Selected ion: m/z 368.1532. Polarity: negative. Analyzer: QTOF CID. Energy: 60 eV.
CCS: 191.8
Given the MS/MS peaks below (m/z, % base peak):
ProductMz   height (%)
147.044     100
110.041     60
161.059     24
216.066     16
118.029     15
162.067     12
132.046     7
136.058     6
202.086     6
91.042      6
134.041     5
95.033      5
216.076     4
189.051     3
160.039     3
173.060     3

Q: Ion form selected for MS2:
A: [M-H]-
Q: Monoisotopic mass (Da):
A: 369.1601
Q: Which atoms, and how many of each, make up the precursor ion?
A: C19H19FN5O2-
Q: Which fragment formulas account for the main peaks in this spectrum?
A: 162.067 C8H8N3O-; 136.058 C8H7FN-; 110.041 C6H5FN-
Q: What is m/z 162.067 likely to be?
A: C8H8N3O-
Q: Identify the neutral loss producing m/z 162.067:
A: C11H11FN2O
Q: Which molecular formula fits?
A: C19H20FN5O2
Q: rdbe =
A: 12
Q: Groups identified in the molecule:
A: amide; aniline nitrogen; benzene ring; pyridine; piperazine; pyrazole; aryl fluoride
Q: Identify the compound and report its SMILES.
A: Cc1cc(C(=O)N2CCN(c3ccc(F)cc3)CC2)c2c(=O)[nH]n(C)c2n1
